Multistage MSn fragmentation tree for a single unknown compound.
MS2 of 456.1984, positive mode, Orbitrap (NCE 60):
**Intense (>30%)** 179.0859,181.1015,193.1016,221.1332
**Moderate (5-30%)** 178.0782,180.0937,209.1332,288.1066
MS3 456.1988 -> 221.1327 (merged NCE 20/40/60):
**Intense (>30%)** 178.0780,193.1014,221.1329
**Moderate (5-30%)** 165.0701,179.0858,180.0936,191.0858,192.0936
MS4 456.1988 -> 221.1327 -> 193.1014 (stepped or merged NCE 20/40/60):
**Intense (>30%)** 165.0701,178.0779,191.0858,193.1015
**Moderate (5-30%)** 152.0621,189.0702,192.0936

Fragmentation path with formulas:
C21H34N3O4S2+ -(C4H17N3O4S2)-> C17H17+ -(C2H4)-> C15H13+
adduct	[M+NH4]+
formula	C21H30N2O4S2
name	Mibampator
smiles	CC(CNS(=O)(=O)C(C)C)c1ccc(-c2ccc(CCNS(C)(=O)=O)cc2)cc1
